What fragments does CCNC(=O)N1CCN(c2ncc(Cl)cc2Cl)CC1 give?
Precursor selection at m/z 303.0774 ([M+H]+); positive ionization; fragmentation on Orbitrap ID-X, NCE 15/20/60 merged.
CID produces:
# abundant (above 30% of base peak)
188.998 [C7H7Cl2N2+], 232.040 [C9H12Cl2N3+]
# less abundant (5-30%)
153.021 [C7H6ClN2+], 161.987, 163.967, 258.020 [C10H10Cl2N3O+]
# low abundance (below 5%)
44.050 [C2H6N+], 70.029 [C3H4NO+], 154.029, 162.982 [C5H5Cl2N2+], 186.983 [C7H5Cl2N2+], 216.009 [C8H8Cl2N3+]
